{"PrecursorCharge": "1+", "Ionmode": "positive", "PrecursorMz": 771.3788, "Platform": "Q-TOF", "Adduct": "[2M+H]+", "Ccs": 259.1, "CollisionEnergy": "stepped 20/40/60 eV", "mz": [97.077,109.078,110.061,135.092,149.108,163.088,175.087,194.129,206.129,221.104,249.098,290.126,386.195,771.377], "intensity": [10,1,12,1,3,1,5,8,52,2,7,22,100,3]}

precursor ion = C36H47N14O6+
formula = C18H23N7O3
groups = lactam; nitrile; pyrazole; pyrimidine
smiles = Cc1c(C2C(CNc3c(C#N)c(=O)n(C)c(=O)n3C)CC(=O)N2C)cnn1C
